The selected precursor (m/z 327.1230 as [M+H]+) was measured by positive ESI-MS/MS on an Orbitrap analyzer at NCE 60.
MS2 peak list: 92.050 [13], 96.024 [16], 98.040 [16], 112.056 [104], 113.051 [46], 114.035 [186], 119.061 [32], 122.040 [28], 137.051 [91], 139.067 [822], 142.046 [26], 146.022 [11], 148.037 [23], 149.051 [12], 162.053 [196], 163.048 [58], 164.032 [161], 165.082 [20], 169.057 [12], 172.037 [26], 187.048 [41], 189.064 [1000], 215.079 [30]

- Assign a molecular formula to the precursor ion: C15H15F4N4+
- For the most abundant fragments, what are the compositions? 189.064 C8H8F3N2+, 139.067 C7H8FN2+, 137.051 C7H6FN2+
- m/z 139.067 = C7H8FN2+
- Top-ranked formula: C15H14F4N4
- Hydrogen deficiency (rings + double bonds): 9
- Which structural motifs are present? aniline nitrogen; pyridine; piperazine; trifluoromethyl; aryl fluoride
- Structure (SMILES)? Fc1ccc(N2CCN(c3ccc(C(F)(F)F)cn3)CC2)nc1
